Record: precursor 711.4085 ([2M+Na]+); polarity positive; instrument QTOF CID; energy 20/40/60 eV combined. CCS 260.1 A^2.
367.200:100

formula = C20H28N2O3
fragments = 367.200 C20H28N2NaO3+
